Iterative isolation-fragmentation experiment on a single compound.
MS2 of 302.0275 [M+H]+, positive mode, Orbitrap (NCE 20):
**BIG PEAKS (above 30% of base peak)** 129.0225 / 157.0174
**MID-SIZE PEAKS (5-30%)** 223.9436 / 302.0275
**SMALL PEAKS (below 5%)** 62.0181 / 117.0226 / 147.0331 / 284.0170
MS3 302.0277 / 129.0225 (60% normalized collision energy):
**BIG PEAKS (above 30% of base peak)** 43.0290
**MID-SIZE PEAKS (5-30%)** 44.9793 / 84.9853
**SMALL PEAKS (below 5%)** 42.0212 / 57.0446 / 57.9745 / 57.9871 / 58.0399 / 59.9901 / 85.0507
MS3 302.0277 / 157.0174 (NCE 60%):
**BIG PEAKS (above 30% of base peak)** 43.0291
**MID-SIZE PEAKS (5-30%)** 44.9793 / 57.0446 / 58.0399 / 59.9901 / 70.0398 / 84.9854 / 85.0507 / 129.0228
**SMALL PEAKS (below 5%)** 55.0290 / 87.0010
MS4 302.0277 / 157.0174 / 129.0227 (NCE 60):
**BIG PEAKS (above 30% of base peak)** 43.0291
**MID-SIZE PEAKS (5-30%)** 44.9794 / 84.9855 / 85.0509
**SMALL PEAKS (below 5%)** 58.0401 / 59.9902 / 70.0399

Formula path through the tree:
C10H10ClFN5OS+, minus C6H5ClFN gives C4H5N4OS+, minus CO gives C3H5N4S+
What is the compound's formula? C10H9ClFN5OS. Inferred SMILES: c1(N)nc(SCC(=O)Nc2ccc(F)c(Cl)c2)n[nH]1.
